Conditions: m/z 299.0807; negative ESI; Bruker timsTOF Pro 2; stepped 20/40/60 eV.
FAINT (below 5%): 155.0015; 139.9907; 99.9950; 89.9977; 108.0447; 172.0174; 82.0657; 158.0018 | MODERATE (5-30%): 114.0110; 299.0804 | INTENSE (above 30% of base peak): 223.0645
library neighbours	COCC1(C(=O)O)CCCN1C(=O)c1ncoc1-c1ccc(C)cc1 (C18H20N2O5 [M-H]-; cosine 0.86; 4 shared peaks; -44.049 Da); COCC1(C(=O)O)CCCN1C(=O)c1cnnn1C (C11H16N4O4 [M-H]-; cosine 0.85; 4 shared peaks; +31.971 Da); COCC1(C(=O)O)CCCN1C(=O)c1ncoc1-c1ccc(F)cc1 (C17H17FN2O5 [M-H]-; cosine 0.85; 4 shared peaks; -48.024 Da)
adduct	[M-H]-
formula	C13H17ClN2O4
smiles	COCC1(C(=O)O)CCCN1C(=O)c1cc(Cl)cn1C
